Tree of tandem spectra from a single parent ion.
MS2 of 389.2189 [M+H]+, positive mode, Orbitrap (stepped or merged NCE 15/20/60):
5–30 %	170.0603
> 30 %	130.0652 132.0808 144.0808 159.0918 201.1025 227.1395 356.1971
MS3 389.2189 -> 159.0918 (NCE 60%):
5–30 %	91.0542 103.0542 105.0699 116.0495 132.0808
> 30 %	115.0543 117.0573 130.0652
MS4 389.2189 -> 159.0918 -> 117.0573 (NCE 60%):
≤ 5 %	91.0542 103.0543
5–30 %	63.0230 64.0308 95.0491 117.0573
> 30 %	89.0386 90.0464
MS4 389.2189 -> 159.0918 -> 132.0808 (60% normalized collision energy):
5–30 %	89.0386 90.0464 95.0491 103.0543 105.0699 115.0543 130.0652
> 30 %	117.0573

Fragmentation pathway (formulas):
C20H29N4O4+ -(C10H18N2O4)-> C10H11N2+ -(C2H4N)-> C8H7N+
C20H29N4O4+ -(C10H18N2O4)-> C10H11N2+ -(CHN)-> C9H10N+
formula	C20H28N4O4
class	Amino acids, peptides, and analogues
smiles	CNC(=O)C(Cc1c[nH]c2ccccc12)NC(=O)C(CC(=O)NO)CC(C)C
name	Ilomastat
